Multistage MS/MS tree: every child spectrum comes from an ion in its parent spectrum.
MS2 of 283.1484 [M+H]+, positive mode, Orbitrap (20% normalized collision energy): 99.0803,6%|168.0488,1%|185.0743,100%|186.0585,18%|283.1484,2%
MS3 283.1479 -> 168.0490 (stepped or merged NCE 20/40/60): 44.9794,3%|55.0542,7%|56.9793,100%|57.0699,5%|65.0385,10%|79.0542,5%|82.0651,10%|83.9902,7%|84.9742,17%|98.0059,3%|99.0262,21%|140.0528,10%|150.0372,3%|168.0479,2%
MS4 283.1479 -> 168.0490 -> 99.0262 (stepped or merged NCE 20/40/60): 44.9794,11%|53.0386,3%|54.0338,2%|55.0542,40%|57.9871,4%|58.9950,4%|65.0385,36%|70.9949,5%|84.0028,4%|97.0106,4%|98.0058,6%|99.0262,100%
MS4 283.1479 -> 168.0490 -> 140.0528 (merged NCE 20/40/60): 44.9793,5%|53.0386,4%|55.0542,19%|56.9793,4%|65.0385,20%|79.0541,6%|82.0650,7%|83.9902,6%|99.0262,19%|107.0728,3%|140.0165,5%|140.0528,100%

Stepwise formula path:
C14H23N2O2S+ -(C6H13NO)-> C8H10NOS+ -(CO)-> C7H10NS+
FORMULA	C14H22N2O2S
SMILES	CC(C)Cc1nc(C(=O)NC2(C)CCOCC2)cs1
